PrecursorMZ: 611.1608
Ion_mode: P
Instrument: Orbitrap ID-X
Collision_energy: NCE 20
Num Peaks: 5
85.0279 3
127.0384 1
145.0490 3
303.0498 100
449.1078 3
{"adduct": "[M+H]+", "formula": "C27H30O16", "class": "Phenylpropanoids and polyketides / Flavonoids", "np_class": "Shikimates and Phenylpropanoids; Flavonoids", "groups": "phenol; alcohol; glycoside; benzene ring", "smiles": "CC1OC(Oc2cc(O)c3c(=O)c(O)c(-c4ccc(O)cc4)oc3c2O)C(O)C(OC2OC(CO)C(O)C(O)C2O)C1O", "name": "Rhodiosin"}
